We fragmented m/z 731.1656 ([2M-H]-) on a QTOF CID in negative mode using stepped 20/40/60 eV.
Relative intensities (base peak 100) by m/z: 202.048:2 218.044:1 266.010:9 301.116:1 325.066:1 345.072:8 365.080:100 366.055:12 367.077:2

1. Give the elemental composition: C14H17F3N2O4S
2. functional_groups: amide, alcohol, sulfonamide, benzene ring, trifluoromethyl
3. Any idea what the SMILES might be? O=C(NCC(F)(F)F)c1cccc(S(=O)(=O)NC2(CO)CCC2)c1
